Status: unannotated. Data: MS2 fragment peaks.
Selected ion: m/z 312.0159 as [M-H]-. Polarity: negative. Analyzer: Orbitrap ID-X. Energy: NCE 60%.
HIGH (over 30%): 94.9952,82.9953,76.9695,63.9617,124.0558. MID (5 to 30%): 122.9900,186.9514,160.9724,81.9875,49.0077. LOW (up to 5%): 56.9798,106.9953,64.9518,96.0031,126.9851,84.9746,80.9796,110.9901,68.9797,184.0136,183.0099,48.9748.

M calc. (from [M-H]-): 312.0159 + 1.0073 = 313.0232 Da
39 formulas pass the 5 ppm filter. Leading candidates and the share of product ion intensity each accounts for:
C10H10F3NO5S 0.0 ppm, 93%
C7H13FN5O2PS2 -0.2 ppm, 97%
C13H12FNO3S2 -3.5 ppm, 99%
C13H12FNO3S2 is favoured by the fragmentation data (-3.5 ppm; RDBE 8).
Diagnostic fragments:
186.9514 C6H3O3S2-, loss of C7H8FN
124.0558 C7H7FN-, loss of C6H4O3S2
82.9953 C4H3S-, loss of C9H8FNO3S
81.9875 C4H2S-, loss of C9H9FNO3S
76.9695 CHO2S-, loss of C12H10FNOS
63.9617 O2S-, loss of C13H11FNOS
Fragment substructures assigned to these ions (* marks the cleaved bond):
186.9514 *C(=O)CS(=O)(=O)c1cccs1
124.0558 *Nc1cc(F)ccc1C
82.9953 *c1cccs1
81.9875 *c1cccs1
Assigned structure Cc1ccc(F)cc1NC(=O)CS(=O)(=O)c1cccs1; molecular formula C13H12FNO3S2.
